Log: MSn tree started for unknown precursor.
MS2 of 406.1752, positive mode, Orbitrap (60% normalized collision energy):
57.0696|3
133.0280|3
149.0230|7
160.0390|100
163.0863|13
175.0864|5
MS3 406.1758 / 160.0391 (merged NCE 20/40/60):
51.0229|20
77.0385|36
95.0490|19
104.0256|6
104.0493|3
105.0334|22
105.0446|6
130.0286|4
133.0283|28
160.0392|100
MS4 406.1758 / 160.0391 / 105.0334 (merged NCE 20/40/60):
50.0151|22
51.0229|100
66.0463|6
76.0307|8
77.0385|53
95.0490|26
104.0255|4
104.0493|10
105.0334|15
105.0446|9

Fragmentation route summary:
C23H24N3O4+, minus C14H18N2O2 gives C9H6NO2+, minus C2HNO gives C7H5O+
Adduct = [M+H]+
Formula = C23H23N3O4
Smiles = CC(C)CN1C(=O)CCc2cc(NC(=O)CN3C(=O)c4ccccc4C3=O)ccc21
